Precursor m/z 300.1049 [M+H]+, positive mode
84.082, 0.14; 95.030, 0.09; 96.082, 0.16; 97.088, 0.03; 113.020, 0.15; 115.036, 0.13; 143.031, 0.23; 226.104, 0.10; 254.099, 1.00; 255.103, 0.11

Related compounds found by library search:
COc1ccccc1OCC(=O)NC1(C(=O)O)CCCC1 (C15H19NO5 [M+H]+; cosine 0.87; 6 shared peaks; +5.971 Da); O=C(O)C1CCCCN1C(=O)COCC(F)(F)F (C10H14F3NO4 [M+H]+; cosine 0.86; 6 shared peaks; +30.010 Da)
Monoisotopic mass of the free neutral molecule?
299.0969
Possible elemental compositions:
C15H11F2N5 (-2.1 ppm), C14H15F2NO4 (+2.4 ppm), C11H23Cl2N3S (-4.5 ppm), C14H19Cl2N3 (+6.8 ppm), C11H19F2NO4S (-8.9 ppm); 39 CHNOPSFCl formulas within 10 ppm
Top-ranked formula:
C14H15F2NO4
What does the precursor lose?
CH2O2 (formic acid (or H2O + CO)) to 254.099
2D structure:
C(Oc1ccc(F)cc1F)C(=O)NC1(C(=O)O)CCCC1
Name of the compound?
1-[2-(2,4-difluorophenoxy)acetamido]cyclopentane-1-carboxylic acid
Instrument:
Bruker timsTOF Pro 2
Collision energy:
stepped 20/40/60 eV
Collision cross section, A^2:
162.5
